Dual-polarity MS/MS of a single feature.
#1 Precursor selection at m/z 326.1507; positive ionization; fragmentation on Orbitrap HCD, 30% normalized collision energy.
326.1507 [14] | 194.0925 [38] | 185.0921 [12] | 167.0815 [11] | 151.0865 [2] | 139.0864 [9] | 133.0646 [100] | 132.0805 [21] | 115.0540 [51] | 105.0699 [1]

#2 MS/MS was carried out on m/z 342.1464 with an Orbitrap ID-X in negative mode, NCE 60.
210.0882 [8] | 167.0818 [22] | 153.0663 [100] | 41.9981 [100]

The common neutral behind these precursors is 343.1540 from 326.1507 as [M+H-H2O]+, 343.1537 from 342.1464 as [M-H]-.
{"formula": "C18H21N3O4", "fragments": "from the [M+H-H2O]+ precursor, 194.0925 C9H12N3O2+; 167.0815 C8H11N2O2+; 133.0646 C9H9O+; 132.0805 C9H10N+; 115.0540 C9H7+", "smiles": "O=C(CN1C(=O)NC2(CCCC2)C1=O)NC1c2ccccc2CC1O"}
